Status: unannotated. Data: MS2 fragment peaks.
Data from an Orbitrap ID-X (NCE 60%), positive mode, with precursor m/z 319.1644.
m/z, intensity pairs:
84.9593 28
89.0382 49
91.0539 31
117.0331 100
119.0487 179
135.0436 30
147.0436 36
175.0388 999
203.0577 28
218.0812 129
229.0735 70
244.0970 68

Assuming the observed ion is [M+H]+, M is 319.1644 - 1.0073 = 318.1571 Da.
We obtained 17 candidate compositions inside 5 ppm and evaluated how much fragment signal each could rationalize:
C12H23ClN6O2 +0.1 ppm, 76%
C15H24F2N2OS -1.9 ppm, 89%
C17H22N2O4 -2.6 ppm, 98%
C8H24FN6O4P -3.0 ppm, 71%
C10H22N8O2S -4.8 ppm, 91%
We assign C17H22N2O4, which fits the MS/MS peaks best (-2.6 ppm; RDBE = 8).
Formulas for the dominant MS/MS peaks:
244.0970 C14H14NO3+, loss of C3H9NO
229.0735 C13H11NO3+, loss of C4H12NO
218.0812 C12H12NO3+, loss of C5H11NO
175.0388 C10H7O3+, loss of C7H16N2O
147.0436 C9H7O2+, loss of C8H16N2O2
119.0487 C8H7O+, loss of C9H16N2O3
117.0331 C8H5O+, loss of C9H18N2O3
91.0539 C7H7+, loss of C10H16N2O4
89.0382 C7H5+, loss of C10H18N2O4
Substructure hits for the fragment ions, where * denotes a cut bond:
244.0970 *CCN(CC*)C(=O)c1cc2cccc(OC)c2o1
175.0388 *C(=O)c1cc2cccc(OC)c2o1
147.0436 *c1cc2cccc(OC)c2o1
119.0487 *c1cc2cccc(*)c2o1
We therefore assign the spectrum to c12oc(C(=O)N3CCN(CC(C)O)CC3)cc1cccc2OC, a compound of formula C17H22N2O4.
